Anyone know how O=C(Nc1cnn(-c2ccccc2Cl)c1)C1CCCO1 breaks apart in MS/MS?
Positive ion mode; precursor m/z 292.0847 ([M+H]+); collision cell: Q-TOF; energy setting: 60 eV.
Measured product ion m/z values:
75.026 21%
102.035 87%
105.051 12%
109.078 20%
111.002 100%
122.999 7%
130.052 20%
132.070 75%
138.007 19%
138.012 70%
139.005 25%
150.010 9%
156.060 22%
158.072 3%
165.022 36%
168.081 19%
177.024 17%
185.081 13%
CCS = 168.8
